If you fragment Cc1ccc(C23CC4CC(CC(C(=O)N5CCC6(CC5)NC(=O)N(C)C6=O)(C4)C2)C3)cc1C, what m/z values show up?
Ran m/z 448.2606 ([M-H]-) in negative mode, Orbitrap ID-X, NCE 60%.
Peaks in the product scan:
STRONG at m/z 41.9980 [CNO-], 125.0351 [C5H5N2O2-], 138.0430 [C6H6N2O2-], 282.1863 [C19H24NO-], 308.2020 [C21H26NO-], 336.1973.
MEDIUM at m/z 96.0450 [C5H6NO-], 103.0297 [C6H3N2-], 108.0449 [C6H6NO-], 113.0352 [C4H5N2O2-], 123.0194 [C5H3N2O2-], 139.0509 [C6H7N2O2-], 281.1911 [C20H25O-], 296.2019 [C20H26NO-], 348.2334 [C24H30NO-], 391.2397 [C25H31N2O2-].
WEAK at m/z 82.0294 [C4H4NO-], 181.0849 [C8H11N3O2-], 310.2177 [C21H28NO-], 448.2619 [C27H34N3O3-].
